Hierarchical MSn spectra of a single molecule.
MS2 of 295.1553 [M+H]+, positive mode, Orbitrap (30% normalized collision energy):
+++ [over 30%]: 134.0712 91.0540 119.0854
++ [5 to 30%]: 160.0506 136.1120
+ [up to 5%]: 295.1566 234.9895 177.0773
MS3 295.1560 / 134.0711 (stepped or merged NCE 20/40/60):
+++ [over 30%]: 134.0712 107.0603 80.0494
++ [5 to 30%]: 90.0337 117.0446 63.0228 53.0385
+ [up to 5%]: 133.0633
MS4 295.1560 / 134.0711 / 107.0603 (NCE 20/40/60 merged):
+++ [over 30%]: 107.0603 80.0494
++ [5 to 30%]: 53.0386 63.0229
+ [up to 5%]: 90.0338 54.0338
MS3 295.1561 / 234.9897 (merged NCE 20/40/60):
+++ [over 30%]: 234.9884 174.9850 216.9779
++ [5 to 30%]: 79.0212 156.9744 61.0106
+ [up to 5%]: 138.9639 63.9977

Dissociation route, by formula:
C17H19N4O+, minus C10H11NO gives C7H8N3+, minus CHN gives C6H7N2+
What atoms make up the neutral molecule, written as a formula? C17H18N4O. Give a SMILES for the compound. CC(CNC(=O)Nc1ccc2[nH]ncc2c1)c1ccccc1.
